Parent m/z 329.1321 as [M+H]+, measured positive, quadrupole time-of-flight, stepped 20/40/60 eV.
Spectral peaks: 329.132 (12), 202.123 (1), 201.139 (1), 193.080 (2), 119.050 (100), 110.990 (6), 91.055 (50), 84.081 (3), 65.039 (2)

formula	C18H20N2O2S
smiles	Cc1ccc(C(=O)N2CCC(NC(=O)c3ccsc3)CC2)cc1
